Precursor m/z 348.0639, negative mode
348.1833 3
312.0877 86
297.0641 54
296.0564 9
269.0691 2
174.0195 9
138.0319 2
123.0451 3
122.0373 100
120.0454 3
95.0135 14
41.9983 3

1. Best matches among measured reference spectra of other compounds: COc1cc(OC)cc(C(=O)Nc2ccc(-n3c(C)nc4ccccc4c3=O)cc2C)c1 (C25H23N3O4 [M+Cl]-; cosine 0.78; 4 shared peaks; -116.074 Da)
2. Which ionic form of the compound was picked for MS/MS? [M+Cl]-
3. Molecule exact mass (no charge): 313.0950
4. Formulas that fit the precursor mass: C9H19N3O7S (+0.4 ppm), C17H15NO5 (-1.7 ppm), C10H18ClF2N5S (+1.8 ppm), C18H16FNOS (+2.7 ppm), C12H18F3NO3S (-4.6 ppm); 25 CHNOPSFCl formulas within 5 ppm
5. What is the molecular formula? C17H15NO5
6. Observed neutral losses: ClH (hydrogen chloride) to 312.0877
7. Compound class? Isocoumarans
8. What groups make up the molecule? lactone, amide, methoxy, benzene ring
9. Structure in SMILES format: c1cc(NC(=O)c2cc(OC)cc(OC)c2)cc2c1C(=O)OC2
10. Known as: 3,5-dimethoxy-N-(1-oxo-1,3-dihydro-2-benzofuran-5-yl)benzamide
11. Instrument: Orbitrap ID-X, MSn scans merged into one pseudo-MS2
12. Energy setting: stepped or merged NCE 15/20/40/60
